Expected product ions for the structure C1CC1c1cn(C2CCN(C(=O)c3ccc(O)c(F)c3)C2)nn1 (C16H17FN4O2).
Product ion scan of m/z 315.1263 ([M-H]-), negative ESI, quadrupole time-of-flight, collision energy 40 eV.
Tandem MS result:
110.0176 707
120.0685 52 C7H8N2-
121.0762 39 C7H9N2-
136.0198 58
138.0117 320
149.1079 53 C9H13N2-
150.0353 49
154.0301 40
166.0308 999 C8H5FNO2-
204.0468 64
206.0624 744 C11H9FNO2-
259.0890 98
